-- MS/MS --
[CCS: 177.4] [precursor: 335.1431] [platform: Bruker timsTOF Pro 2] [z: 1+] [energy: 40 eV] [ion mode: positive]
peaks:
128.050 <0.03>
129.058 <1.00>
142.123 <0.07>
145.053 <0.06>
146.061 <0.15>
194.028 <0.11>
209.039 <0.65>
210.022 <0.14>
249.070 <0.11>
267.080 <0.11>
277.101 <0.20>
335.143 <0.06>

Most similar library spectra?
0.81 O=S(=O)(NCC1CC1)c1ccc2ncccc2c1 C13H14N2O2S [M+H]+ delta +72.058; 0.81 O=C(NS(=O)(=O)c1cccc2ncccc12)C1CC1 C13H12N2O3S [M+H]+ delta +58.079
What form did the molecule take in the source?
[M+H]+
Molecular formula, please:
C17H22N2O3S
Report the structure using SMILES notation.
CC(CO)N(CC1CCC1)S(=O)(=O)c1cccc2ncccc12
